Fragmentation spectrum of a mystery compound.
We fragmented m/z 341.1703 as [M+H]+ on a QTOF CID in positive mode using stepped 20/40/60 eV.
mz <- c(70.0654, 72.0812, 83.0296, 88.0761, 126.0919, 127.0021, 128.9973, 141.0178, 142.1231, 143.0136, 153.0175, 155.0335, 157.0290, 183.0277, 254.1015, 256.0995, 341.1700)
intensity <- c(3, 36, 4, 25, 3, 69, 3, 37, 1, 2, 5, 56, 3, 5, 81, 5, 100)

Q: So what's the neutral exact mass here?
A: 340.1621
Q: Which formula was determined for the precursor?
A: C17H26FN2O2S+
Q: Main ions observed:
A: 254.1015 C13H17FNOS+, 155.0335 C8H8FS+, 141.0178 C7H6FS+, 127.0021 C6H4FS+, 72.0812 C4H10N+
Q: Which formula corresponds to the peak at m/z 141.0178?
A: C7H6FS+
Q: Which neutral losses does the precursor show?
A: C4H9NO (morpholine) to 254.1015
Q: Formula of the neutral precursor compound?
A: C17H25FN2O2S
Q: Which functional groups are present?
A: amide, tertiary amine, thioether, benzene ring, morpholine, aryl fluoride
Q: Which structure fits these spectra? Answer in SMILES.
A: CC(C)(CNC(=O)CCSc1ccc(F)cc1)N1CCOCC1
